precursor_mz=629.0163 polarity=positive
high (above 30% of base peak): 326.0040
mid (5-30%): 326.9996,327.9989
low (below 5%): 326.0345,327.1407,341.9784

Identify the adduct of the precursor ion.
[2M+Na]+
Molecular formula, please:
C10H10FN3O3S2
Label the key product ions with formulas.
326.0040 C10H10FN3NaO3S2+
MS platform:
Bruker timsTOF Pro 2
Energy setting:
20 eV
Collision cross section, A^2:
236.4
